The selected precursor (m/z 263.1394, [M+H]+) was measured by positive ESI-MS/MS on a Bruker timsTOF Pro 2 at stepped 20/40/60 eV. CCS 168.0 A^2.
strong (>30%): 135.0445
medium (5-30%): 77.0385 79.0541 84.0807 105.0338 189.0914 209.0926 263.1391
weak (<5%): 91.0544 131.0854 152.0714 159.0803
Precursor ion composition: C14H19N2O3+
Which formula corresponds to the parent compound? C14H18N2O3
Degrees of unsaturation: 7
List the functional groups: amide, secondary amine, benzene ring
Elucidated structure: O=C(CNCC1CC1)NCc1cccc2c1OCO2
